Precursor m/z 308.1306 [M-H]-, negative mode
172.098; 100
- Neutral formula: C16H20FNO4
- Compound: 3-[2-(2-fluorophenyl)-N-(oxan-4-yl)acetamido]propanoic acid
- SMILES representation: O=C(O)CCN(C(=O)Cc1ccccc1F)C1CCOCC1
- Instrument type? Bruker timsTOF Pro 2
- Collision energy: 20 eV
- CCS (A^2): 185.0
